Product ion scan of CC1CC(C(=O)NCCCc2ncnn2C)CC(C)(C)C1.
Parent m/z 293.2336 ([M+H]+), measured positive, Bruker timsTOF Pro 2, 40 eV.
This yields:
BEGIN PEAKS
69.070: 0.22 C5H9+;
83.086: 0.18 C6H11+;
96.056: 0.02 C4H6N3+;
124.087: 1.00 C6H10N3+;
125.133: 0.06 C9H17+;
141.114: 0.06 C6H13N4+
END PEAKS
CCS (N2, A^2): 180.5
